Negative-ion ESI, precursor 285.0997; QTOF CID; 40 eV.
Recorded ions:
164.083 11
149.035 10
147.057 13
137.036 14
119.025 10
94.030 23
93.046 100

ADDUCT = [M-H]-
PRECURSOR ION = C14H13N4O3-
FRAGMENTS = 164.083 C8H10N3O-; 149.035 C7H5N2O2-; 147.057 C8H7N2O-; 137.036 C6H5N2O2-; 119.025 C6H3N2O-; 94.030 C5H4NO-; 93.046 C5H5N2-
FORMULA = C14H14N4O3
RDBE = 10
NAME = 3-[(6-hydroxypyridin-3-yl)formamido]-N-(pyridin-4-yl)propanamide
SMILES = O=C(CCNC(=O)c1ccc(O)nc1)Nc1ccncc1
